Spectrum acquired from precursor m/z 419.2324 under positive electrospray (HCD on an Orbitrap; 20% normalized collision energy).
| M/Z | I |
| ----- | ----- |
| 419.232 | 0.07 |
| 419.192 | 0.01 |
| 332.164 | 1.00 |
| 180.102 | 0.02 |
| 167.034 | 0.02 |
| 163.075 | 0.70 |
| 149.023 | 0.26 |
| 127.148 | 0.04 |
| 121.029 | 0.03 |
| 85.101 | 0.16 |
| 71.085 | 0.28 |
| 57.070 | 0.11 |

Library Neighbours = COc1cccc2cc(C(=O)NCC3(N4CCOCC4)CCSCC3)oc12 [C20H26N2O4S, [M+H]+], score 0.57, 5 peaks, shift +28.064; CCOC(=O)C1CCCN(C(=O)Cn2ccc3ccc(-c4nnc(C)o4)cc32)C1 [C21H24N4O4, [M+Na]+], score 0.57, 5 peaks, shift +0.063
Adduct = [M+H]+
Formula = C26H30N2O3
Rdbe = 13
Smiles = c1cc(OC(C)C)ccc1C(=O)NCC(c1cccc2ccccc12)N1CCOCC1
